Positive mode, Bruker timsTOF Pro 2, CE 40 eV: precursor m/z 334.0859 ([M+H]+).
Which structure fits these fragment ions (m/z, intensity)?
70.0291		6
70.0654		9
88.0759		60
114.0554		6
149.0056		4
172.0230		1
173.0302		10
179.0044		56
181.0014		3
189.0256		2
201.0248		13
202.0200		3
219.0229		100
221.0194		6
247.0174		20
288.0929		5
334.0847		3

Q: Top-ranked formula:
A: C15H15N3O4S
Q: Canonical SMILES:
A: C1CN(C(=O)Cc2nc(-c3ccc([N+](=O)[O-])cc3)cs2)CCO1
